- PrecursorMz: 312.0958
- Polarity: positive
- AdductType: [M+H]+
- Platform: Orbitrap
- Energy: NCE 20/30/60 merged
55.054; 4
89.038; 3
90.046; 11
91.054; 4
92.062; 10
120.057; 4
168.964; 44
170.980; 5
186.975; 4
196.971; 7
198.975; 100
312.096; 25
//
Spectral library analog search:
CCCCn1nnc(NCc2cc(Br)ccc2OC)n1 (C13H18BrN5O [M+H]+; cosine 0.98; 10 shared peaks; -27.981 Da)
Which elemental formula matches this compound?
C15H22BrNO
Proposed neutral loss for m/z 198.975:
C7H15N
Please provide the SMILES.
C1CCCC(NCc2cc(Br)ccc2OC)C1C
